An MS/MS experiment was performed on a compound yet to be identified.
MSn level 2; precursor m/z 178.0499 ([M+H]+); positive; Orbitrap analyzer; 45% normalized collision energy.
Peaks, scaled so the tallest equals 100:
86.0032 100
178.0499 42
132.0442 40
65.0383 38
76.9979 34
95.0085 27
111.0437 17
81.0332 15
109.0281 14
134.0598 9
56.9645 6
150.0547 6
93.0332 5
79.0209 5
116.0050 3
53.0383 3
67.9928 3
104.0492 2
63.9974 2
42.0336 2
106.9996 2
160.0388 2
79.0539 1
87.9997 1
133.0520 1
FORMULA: C9H7NO3
GROUPS: carboxylic acid; benzene ring
SMILES: Cc1nc2cc(C(=O)O)ccc2o1
